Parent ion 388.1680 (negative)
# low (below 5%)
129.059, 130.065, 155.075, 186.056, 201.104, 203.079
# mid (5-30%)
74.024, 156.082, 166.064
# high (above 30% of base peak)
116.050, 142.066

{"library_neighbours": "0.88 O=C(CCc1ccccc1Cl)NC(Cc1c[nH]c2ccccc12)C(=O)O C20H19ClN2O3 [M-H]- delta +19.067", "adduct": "[M-H]-", "formula": "C23H23N3O3", "fragments": "142.066 C10H8N-, 116.050 C8H6N-, 74.024 C2H4NO2-", "diagnostic_ions": "74.024 = glycinate", "smiles": "[nH]1cc(CC(NC(=O)CCCc2c[nH]c3ccccc23)C(=O)O)c2ccccc12", "instrument": "Bruker timsTOF Pro 2", "collision_energy": "60 eV", "ccs": "196.7"}
